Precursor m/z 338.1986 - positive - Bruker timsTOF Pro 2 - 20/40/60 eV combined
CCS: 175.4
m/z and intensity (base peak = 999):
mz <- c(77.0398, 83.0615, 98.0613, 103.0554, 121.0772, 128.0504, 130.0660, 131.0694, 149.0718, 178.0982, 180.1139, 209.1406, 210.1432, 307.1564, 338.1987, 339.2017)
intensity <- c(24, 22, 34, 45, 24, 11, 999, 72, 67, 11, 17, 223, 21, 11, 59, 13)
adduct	[M+H]+
formula	C19H23N5O
smiles	c1cc(CNCC2CC(=O)N(C)C2c2nccn2C)c2[nH]ccc2c1
